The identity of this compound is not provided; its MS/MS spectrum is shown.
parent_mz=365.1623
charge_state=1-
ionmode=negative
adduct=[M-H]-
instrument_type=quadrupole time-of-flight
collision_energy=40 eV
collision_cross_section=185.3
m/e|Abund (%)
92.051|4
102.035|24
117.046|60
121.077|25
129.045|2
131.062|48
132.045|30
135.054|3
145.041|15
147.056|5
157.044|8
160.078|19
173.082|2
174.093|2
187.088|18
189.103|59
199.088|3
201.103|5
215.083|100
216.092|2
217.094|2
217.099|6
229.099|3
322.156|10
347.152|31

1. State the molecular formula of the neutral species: C20H22N4O3
2. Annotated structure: NC(=O)c1ccccc1NCC(=O)NCc1cccc(NC(=O)C2CC2)c1
